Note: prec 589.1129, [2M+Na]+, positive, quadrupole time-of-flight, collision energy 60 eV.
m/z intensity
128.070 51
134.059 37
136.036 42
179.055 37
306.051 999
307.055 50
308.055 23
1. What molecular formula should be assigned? C13H14ClNO4
2. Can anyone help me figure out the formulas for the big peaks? 136.036 C5H7NNaO2+, 134.059 C6H9NNaO+, 128.070 C6H10NO2+
3. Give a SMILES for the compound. O=C(O)C1CCN(C(=O)COc2ccccc2Cl)C1
